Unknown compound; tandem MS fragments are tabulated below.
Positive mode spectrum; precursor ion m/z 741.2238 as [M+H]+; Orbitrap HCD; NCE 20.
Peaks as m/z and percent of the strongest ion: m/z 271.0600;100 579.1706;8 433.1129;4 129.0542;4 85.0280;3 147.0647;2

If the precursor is [M+H]+, then M = 741.2238 - 1.0073 = 740.2165 Da.
Candidate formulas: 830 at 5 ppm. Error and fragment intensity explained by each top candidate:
C26H39F2N8O11PS +0.1 ppm, 99%
C34H45Cl2F3O8S +0.1 ppm, 99%
C27H39ClF2N8O10S -0.2 ppm, 99%
C31H33F5N8O6S +0.2 ppm, 99%
C33H40O19 +0.2 ppm, 96%
Candidate C33H40O19 preferred (+0.2 ppm, RDBE 14); candidates such as C34H45Cl2F3O8S achieve the same coverage only with more heteroatom kinds.
Fragment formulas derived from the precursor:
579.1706 C27H31O14+, loss of an anhydrohexose (C6H10O5)
433.1129 C21H21O10+, loss of C12H20O9
271.0600 C15H11O5+, loss of C18H30O14
129.0542 C6H9O3+, loss of C27H32O16
85.0280 C4H5O2+, loss of C29H36O17
Observed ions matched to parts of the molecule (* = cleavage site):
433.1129 *OCC1OC(Oc2cc(O)c3c(=O)cc(-c4ccc(O)cc4)oc3c2)C(O*)C(O)C1O
271.0600 *Oc1cc(O)c2c(=O)cc(-c3ccc(O)cc3)oc2c1
85.0280 *C(C)C(O)C(*)O
Compound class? Flavonoids
All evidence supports C33H40O19 with the connectivity c12cc(OC3OC(COC4OC(CO)C(O)C(O)C4O)C(O)C(O)C3OC3OC(C)C(O)C(O)C3O)cc(O)c1c(=O)cc(-c1ccc(O)cc1)o2.
